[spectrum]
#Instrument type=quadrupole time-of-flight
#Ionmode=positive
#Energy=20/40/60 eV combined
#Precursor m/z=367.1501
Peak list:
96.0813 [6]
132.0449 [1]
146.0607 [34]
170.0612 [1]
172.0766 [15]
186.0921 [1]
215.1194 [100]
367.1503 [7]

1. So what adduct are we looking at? [M+H]+
2. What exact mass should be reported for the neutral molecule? 366.1416
3. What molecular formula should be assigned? C16H17F3N6O
4. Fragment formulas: 215.1194 C13H15N2O+, 172.0766 C11H10NO+, 146.0607 C9H8NO+, 96.0813 C6H10N+
5. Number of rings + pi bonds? 10
6. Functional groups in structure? tertiary amine, benzene ring, piperidine, trifluoromethyl
7. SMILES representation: FC(F)(F)Cn1nnnc1CN1CCCC(c2nc3ccccc3o2)C1
